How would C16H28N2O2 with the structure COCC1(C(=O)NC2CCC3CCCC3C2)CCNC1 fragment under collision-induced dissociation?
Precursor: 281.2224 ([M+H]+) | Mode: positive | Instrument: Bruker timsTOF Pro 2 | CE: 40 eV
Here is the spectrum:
**big peaks (> 30 %)** 98.0604,110.0604
**mid-size peaks (5–30 %)** 81.0705,82.0661,83.0497,113.0601,123.1173,130.0864,220.1701
**small peaks (≤ 5 %)** 109.0765,142.0864
Collision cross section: 176.1
